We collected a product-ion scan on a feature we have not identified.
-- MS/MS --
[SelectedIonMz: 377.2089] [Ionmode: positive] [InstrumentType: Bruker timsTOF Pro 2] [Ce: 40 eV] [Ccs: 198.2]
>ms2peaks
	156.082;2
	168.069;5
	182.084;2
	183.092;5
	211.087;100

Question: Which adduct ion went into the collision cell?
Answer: [M+H]+
Question: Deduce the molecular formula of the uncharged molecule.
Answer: C21H24N6O
Question: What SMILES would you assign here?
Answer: CN(c1ccccc1)c1ccc(C(=O)N2CC(N)C(c3nccn3C)C2)cn1
